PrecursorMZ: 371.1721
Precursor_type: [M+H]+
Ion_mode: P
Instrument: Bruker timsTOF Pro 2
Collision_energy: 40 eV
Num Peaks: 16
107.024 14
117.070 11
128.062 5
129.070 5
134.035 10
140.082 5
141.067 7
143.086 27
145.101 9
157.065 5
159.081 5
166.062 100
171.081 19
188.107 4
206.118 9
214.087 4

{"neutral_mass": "370.1641", "precursor_ion": "C19H23N4O4+", "fragments": "206.118 C12H16NO2+; 171.081 C12H11O+; 166.062 C7H8N3O2+; 145.101 C11H13+; 143.086 C11H11+; 134.035 C6H4N3O+; 117.070 C9H9+; 107.024 C5H3N2O+", "formula": "C19H22N4O4", "rdbe": "11", "groups": "carboxylic acid, methoxy, urea, benzene ring, piperidine, pyrimidine", "smiles": "COCc1cc(NC(=O)N2CCC(c3ccccc3C(=O)O)CC2)ncn1", "name": "2-(1-{[6-(methoxymethyl)pyrimidin-4-yl]carbamoyl}piperidin-4-yl)benzoic acid"}
